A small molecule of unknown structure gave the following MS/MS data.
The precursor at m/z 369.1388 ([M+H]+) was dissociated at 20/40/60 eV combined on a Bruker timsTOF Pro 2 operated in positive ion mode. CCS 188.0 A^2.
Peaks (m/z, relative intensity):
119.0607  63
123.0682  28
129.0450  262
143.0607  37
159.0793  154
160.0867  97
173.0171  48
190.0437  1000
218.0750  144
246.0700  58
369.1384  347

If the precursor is [M+H]+, then M = 369.1388 - 1.0073 = 368.1315 Da.
Taking C19H20N4O2S from the 103 candidates at 10 ppm (+2.2 ppm error, RDBE 12).
Main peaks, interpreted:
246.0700 C12H12N3OS+, loss of C7H9NO
218.0750 C11H12N3S+, loss of C8H9NO2
190.0437 C9H8N3S+, loss of C10H13NO2
160.0867 C9H10N3+, loss of C10H11NO2S
129.0450 C8H5N2+, loss of C11H16N2O2S
Which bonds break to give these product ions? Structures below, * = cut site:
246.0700 *C(=O)C(C)SCc1nc(N)c2ccccc2n1
218.0750 *C(C)SCc1nc(N)c2ccccc2n1
190.0437 *SCc1nc(N)c2ccccc2n1
160.0867 *Cc1nc(N)c2ccccc2n1
The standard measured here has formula C19H20N4O2S and structure c1ccc2nc(CSC(C)C(=O)Nc3ccc(OC)cc3)nc(N)c2c1.
